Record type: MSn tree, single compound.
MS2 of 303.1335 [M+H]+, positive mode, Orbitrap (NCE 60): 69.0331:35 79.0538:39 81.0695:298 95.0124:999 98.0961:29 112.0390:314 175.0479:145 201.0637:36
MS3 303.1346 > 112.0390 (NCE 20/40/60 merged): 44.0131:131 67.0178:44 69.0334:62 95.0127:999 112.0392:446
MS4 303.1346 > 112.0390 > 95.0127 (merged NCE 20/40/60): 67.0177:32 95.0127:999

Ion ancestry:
C16H19N2O4+ -(C11H13NO2)-> C5H6NO2+ -(H3N)-> C5H3O2+
1. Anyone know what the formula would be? C16H18N2O4
2. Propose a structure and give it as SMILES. O=C(NC1CCCCC1NC(=O)c1ccco1)c1ccco1
